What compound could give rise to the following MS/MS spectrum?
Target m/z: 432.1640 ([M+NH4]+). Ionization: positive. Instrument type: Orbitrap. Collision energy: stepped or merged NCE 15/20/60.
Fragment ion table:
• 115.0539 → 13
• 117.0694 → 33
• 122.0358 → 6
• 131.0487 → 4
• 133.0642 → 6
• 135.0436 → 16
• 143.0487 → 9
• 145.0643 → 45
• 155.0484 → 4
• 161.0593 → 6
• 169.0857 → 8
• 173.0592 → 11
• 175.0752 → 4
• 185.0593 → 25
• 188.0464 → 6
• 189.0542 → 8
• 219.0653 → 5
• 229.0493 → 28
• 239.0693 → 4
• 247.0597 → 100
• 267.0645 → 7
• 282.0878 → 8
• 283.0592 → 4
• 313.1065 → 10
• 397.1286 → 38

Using [M+NH4]+, the arithmetic 432.1640 - 18.0338 gives 414.1302 Da for M.
Candidate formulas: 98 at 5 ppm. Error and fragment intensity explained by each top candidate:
C19H14N10O2 +0.1 ppm, 82%
C15H19FN6O7 +0.6 ppm, 83%
C16H23N4O7P -0.6 ppm, 79%
C16H23FN6O2S2 -1.5 ppm, 88%
C22H22O8 -3.1 ppm, 91%
The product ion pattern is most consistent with C22H22O8 (mass error -3.1 ppm, RDBE 12).
Peak-by-peak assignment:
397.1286 C22H21O7+, loss of H5NO
247.0597 C13H11O5+, loss of C9H15NO3
229.0493 C13H9O4+, loss of C9H17NO4
185.0593 C12H9O2+, loss of C10H17NO6
145.0643 C10H9O+, loss of C12H17NO7
Each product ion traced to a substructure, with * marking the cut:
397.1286 *C1c2cc3c(cc2C(c2cc(OC)c(OC)c(OC)c2)C2C(=O)OCC12)OCO3
247.0597 *C1c2cc3c(cc2C(O)C2COC(=O)C12)OCO3
229.0493 *C1c2cc3c(cc2C(*)C2C(=O)OCC12)OCO3
Biosynthetic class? Shikimates and Phenylpropanoids / Lignans
Final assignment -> podophyllotoxin, C22H22O8, COc1cc(C2c3cc4c(cc3C(O)C3COC(=O)C23)OCO4)cc(OC)c1OC
